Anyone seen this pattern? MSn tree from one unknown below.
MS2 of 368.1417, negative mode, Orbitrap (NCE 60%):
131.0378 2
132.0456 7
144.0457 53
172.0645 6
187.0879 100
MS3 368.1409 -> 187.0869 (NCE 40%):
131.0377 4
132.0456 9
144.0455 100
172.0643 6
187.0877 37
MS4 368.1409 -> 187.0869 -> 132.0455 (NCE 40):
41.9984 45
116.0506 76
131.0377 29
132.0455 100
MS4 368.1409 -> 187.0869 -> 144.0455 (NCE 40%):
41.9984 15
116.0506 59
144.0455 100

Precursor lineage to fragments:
C20H19FN3O3- -(C9H8FNO2)-> C11H11N2O- -(C3H5N)-> C8H6NO-
C20H19FN3O3- -(C9H8FNO2)-> C11H11N2O- -(C2H5N)-> C9H6NO-
Q: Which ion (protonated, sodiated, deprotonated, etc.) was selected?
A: [M-H]-
Q: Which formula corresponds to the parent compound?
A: C20H20FN3O3
Q: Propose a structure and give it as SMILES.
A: COc1cc(F)cc(CNC(=O)N2CCC3(C2)C(=O)Nc2ccccc23)c1
